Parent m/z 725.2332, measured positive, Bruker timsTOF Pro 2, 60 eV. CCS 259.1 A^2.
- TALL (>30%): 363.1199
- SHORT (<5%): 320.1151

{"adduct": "[2M+H]+", "formula": "C18H14N6O3", "precursor_ion": "C36H29N12O6+", "fragments": "363.1199 C18H15N6O3+", "smiles": "Cn1ccnc1-c1cccc(NC(=O)c2cnc3[nH]c(=O)[nH]c(=O)c3c2)c1"}
